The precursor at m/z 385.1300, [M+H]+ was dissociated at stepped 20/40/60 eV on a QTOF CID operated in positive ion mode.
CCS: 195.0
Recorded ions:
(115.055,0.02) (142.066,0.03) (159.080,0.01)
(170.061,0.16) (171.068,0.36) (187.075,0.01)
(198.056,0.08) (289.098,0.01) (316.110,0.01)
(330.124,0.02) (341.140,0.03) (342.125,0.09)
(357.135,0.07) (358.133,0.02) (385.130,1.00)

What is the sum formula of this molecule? C22H16N4O3
Assigned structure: O=C(Nc1ccc(Oc2ncccn2)cc1)c1cccc(Oc2ccncc2)c1
